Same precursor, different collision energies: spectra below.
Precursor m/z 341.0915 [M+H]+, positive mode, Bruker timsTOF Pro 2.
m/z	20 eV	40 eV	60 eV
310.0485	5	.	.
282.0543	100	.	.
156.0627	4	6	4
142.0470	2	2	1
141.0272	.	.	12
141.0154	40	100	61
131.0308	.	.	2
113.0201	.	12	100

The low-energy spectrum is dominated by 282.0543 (C14H8F4NO+), the high-energy spectrum by 113.0201 (C6H3F2+).
Question: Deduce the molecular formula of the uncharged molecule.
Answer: C16H12F4N2O2
Question: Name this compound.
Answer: 2-(3,4-difluorophenyl)-2-[(3,5-difluorophenyl)formamido]-N-methylacetamide
Question: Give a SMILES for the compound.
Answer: CNC(=O)C(NC(=O)c1cc(F)cc(F)c1)c1ccc(F)c(F)c1
